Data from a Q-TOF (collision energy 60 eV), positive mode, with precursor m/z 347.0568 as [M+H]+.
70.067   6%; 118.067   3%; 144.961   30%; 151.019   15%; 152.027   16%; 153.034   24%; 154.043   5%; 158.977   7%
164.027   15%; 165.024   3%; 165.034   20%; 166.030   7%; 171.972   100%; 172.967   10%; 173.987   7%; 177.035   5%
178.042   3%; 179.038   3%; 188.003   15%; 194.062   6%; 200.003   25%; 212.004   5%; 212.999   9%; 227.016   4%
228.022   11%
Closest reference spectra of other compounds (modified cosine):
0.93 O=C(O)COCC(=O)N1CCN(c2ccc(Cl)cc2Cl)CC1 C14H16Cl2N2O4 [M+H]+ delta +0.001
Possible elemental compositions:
C15H12Cl2N6 (-1.5 ppm), C10H8F6N4O3 (-1.5 ppm), C14H16Cl2N2O4 (+2.3 ppm), C11H13ClFN6O2P (-4.3 ppm), C8H14F4O10 (-8.1 ppm); 127 CHNOPSFCl formulas within 10 ppm
Write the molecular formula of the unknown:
C14H16Cl2N2O4
The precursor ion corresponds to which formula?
C14H17Cl2N2O4+
Annotate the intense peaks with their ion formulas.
212.999 C9H7Cl2N2+; 200.003 C9H8Cl2N+; 188.003 C8H8Cl2N+; 173.987 C7H6Cl2N+; 171.972 C7H4Cl2N+; 164.027 C9H7ClN+; 152.027 C8H7ClN+; 144.961 C6H3Cl2+
Single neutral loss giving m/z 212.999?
C5H10O4
Structure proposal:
O=C(O)COCC(=O)N1CCN(c2ccc(Cl)c(Cl)c2)CC1
